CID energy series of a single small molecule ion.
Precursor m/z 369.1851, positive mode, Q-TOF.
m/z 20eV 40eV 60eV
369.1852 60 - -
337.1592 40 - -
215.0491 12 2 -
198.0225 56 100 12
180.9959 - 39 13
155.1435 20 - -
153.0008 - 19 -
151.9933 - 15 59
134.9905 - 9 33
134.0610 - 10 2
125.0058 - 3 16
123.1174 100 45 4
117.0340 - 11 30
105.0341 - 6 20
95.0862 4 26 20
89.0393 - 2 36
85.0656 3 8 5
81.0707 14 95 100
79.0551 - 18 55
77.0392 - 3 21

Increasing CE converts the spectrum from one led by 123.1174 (C9H15+) to one led by 81.0707 (C6H9+).
Which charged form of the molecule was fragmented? [M+H]+
Which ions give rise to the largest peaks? 337.1592 C17H25N2O3S+, 198.0225 C8H8NO3S+, 180.9959 C8H5O3S+, 155.1435 C10H19O+, 153.0008 C7H5O2S+, 151.9933 C7H4O2S+, 134.9905 C7H3OS+, 125.0058 C6H5OS+
Formula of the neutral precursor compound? C18H28N2O4S
Translate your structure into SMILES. C1(CC)(CC)C(NC(=O)c2cc(C)ccc2S(N)(=O)=O)C(C)C1OC
